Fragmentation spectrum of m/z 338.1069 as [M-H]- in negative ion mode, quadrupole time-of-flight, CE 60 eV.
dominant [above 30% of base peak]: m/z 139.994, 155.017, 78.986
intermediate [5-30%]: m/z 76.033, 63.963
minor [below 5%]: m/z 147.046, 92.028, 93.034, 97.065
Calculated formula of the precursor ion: C16H20NO5S-. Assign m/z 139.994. C6H4O2S-. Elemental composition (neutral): C16H21NO5S. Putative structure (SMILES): CC1(NC(=O)c2ccc(S(C)(=O)=O)cc2)CCCCC1C(=O)O.
